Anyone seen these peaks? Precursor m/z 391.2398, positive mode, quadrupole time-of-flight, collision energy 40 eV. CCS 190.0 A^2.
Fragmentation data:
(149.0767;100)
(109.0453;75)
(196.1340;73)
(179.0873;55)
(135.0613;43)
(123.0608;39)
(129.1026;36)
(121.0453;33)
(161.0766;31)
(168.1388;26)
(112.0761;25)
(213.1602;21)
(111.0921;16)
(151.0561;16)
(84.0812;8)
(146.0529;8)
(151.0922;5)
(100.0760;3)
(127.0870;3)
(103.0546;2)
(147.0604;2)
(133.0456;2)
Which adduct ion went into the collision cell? [M+H]+. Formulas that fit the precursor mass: C22H31FN2O3 (+1.7 ppm), C12H32F2N8O2S (-3.0 ppm), C17H29F3N6O (-7.6 ppm); 45 CHNOPSFCl formulas within 10 ppm. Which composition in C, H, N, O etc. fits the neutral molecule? C22H31FN2O3. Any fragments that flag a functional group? 109.0453 = fluorobenzyl. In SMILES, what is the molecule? CC(C)(C)C(=O)N1CCCC(C(=O)NC2(c3ccc(F)cc3)CCOCC2)C1.
